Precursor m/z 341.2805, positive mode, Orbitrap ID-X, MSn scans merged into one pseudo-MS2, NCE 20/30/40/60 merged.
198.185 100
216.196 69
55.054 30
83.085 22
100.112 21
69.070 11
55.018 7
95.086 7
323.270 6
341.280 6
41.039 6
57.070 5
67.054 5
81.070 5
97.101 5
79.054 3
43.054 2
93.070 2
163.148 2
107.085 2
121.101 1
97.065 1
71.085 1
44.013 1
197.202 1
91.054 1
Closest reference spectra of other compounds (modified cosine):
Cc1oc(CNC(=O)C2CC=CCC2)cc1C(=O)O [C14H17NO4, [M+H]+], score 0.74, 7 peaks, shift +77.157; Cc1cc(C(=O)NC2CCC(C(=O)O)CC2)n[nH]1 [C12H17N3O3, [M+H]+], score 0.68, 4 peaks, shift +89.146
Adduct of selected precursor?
[M+H]+
Monoisotopic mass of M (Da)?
340.2726
Which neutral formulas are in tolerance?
C19H36N2O3 (+1.9 ppm)
What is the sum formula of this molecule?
C19H36N2O3
Identify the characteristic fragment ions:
57.070 = butyl cation
Which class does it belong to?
Lipids and lipid-like molecules > Fatty Acyls > Fatty acids and conjugates
So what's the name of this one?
CUDA
Annotation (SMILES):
O=C(O)CCCCCCCCCCCNC(=O)NC1CCCCC1
